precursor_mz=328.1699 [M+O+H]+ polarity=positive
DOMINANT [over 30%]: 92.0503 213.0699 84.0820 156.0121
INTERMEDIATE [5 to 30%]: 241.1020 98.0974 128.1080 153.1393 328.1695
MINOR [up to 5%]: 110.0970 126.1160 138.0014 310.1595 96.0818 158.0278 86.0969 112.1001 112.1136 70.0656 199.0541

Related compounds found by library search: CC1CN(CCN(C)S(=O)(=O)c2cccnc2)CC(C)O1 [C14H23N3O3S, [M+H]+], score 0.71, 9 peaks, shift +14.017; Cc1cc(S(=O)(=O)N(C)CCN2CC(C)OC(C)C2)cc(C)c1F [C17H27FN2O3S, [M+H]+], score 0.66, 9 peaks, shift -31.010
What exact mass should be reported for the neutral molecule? 311.1667
Formula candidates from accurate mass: C15H25N3O2S (+3.1 ppm), C17H23F2NO2 (-6.4 ppm), C12H29N3O2S2 (-7.7 ppm), C12H21N7O3 (-9.3 ppm); 24 CHNOPSFCl formulas within 10 ppm
Which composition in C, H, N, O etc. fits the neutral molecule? C15H25N3O2S
Report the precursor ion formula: C15H26N3O3S+
Peak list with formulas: 241.1020 C11H17N2O2S+; 213.0699 C9H13N2O2S+; 156.0121 C6H6NO2S+; 153.1393 C9H17N2+; 110.0970 C7H12N+; 98.0974 C6H12N+; 92.0503 C6H6N+; 84.0820 C5H10N+
Structure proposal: c1(C)ccncc1S(=O)(=O)N(CC)CCCN1CCCC1
Instrument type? Bruker timsTOF Pro 2
Which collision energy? 40 eV
Collision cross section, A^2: 172.2
